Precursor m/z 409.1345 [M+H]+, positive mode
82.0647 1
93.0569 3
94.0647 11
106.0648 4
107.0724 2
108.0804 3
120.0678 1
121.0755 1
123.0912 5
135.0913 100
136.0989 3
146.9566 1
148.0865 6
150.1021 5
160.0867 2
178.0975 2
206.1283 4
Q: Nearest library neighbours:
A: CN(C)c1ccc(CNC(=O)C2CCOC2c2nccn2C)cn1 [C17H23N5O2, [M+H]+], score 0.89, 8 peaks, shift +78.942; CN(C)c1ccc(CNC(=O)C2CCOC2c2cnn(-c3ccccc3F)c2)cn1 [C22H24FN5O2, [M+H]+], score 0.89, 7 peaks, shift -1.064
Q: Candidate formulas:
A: C11H27ClFN6O3PS (-0.8 ppm), C16H23F3N4OS2 (+1.7 ppm), C20H23Cl2FN4 (-2.8 ppm), C11H25ClN4O10 (+3.2 ppm), C18H24N4O3S2 (-4.3 ppm); 99 CHNOPSFCl formulas within 5 ppm
Q: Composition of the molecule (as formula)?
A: C18H24N4O3S2
Q: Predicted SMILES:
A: S(=O)(=O)(c1cccs1)N1CCC(C(=O)NCc2ccc(N(C)C)nc2)CC1
Q: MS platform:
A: Orbitrap ID-X
Q: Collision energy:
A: NCE 60
